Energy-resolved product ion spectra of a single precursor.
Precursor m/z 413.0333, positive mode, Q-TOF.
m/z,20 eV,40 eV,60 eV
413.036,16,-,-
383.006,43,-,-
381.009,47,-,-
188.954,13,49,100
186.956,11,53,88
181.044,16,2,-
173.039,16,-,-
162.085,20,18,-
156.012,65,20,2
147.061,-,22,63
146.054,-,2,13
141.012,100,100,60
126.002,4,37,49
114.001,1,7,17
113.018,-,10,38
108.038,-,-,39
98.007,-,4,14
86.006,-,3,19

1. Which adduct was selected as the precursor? [M+H]+
2. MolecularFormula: C17H18BrFN2O2S
3. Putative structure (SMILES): COCc1ncsc1C(=O)NC(CC1CC1)c1cc(F)cc(Br)c1
